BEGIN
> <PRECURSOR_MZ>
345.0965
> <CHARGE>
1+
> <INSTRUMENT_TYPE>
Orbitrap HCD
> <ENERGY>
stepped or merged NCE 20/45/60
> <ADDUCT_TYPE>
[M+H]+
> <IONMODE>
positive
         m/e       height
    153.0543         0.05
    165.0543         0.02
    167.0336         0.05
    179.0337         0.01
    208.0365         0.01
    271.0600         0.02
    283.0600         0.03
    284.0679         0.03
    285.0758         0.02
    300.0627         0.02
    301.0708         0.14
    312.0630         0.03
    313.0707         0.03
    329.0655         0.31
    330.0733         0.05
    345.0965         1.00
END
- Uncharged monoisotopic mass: 344.0896
- Identify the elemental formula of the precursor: C18H17O7+
- Which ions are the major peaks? 330.0733 C17H14O7+, 329.0655 C17H13O7+, 301.0708 C16H13O6+
- Give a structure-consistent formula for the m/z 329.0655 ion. C17H13O7+
- Losses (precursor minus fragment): CH3 (a methyl radical) to 330.0733
- Empirical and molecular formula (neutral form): C18H16O7
- What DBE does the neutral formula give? 11
- What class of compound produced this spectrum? Flavonoids
- NP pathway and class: Shikimates and Phenylpropanoids / Flavonoids
- Functional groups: phenol, methoxy, benzene ring
- Structure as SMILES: COc1cc(O)c2c(=O)c(O)c(-c3ccc(OC)c(OC)c3)oc2c1
- Which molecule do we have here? Quercetin 3',4',7-trimethyl ether
- Producer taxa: Dasiphora fruticosa
